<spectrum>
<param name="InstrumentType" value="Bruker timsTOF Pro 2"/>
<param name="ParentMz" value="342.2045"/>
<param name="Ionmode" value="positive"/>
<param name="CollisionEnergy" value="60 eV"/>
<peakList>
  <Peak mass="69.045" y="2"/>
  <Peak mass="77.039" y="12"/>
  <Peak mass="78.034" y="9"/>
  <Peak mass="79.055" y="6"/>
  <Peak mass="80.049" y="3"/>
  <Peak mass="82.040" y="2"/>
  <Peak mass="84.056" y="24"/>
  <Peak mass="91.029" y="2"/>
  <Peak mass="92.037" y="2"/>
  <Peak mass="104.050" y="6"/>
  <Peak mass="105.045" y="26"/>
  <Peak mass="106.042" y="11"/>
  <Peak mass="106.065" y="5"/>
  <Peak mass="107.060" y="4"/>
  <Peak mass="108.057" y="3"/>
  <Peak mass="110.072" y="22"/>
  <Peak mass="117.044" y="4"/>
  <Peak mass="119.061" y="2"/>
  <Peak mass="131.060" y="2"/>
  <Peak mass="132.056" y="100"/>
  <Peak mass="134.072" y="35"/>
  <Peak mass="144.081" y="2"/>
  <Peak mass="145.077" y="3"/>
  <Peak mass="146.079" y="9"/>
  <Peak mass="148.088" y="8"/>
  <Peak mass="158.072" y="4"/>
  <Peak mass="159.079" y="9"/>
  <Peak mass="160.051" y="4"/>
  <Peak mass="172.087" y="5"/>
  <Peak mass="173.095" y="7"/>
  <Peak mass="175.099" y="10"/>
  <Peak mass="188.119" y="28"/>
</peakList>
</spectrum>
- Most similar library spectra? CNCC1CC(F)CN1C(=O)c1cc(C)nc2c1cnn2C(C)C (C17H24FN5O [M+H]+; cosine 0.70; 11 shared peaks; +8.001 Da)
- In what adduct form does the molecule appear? [M+H]+
- Which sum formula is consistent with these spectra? C17H23N7O
- Inferred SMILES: CCC(C)n1ncc2c(C(=O)NC(C)c3nncn3C)cc(C)nc21
